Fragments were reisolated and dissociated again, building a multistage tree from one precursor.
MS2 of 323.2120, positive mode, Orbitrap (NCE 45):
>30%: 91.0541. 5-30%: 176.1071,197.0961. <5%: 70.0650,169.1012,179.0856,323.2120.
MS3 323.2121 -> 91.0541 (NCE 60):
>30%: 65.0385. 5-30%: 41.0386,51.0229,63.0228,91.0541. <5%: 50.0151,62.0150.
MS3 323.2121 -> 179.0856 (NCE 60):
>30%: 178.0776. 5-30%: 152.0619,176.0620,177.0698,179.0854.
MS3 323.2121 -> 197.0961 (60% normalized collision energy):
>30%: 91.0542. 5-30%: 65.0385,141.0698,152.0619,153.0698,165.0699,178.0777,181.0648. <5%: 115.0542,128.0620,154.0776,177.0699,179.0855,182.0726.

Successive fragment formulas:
C21H27N2O+ -(C14H20N2O)-> C7H7+
C21H27N2O+ -(C7H16N2O)-> C14H11+
C21H27N2O+ -(C7H14N2)-> C14H13O+
{"adduct": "[M+H]+", "formula": "C21H26N2O", "smiles": "c1ccc(COc2ccccc2CNC2CN3CCC2CC3)cc1"}
